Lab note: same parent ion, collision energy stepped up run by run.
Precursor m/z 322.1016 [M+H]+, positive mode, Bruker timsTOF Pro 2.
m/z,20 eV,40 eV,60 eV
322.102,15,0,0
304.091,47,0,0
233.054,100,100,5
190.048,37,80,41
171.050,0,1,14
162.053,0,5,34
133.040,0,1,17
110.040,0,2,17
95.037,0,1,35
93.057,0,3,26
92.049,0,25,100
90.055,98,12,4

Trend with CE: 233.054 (C9H8F3N2O2+) dominant early, 92.049 (C6H6N+) dominant late.
Question: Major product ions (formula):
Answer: 304.091 C12H13F3N3O3+, 233.054 C9H8F3N2O2+, 190.048 C8H7F3NO+, 162.053 C7H7F3N+, 133.040 C7H5N2O+, 95.037 C5H5NO+, 93.057 C6H7N+, 92.049 C6H6N+
Question: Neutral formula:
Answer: C12H14F3N3O4
Question: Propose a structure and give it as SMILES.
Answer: O=C(O)CCNC(=O)NCc1cccnc1OCC(F)(F)F
Question: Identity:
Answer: 3-[({[2-(2,2,2-trifluoroethoxy)pyridin-3-yl]methyl}carbamoyl)amino]propanoic acid
